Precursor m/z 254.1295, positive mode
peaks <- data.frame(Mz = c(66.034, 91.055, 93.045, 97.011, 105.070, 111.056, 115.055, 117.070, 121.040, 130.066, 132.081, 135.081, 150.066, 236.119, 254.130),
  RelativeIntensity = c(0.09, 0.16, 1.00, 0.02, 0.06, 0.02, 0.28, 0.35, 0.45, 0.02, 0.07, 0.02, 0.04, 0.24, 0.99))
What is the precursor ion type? [M+H]+
Neutral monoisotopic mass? 253.1215
Elemental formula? C15H15N3O
Calculated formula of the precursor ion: C15H16N3O+
Fragment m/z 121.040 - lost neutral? C9H11N
Which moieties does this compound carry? amide; benzene ring
Molecular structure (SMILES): Cc1cnc(C(=O)N2CCc3ccccc3C2)cn1
Instrument: Bruker timsTOF Pro 2
CE: stepped 20/40/60 eV
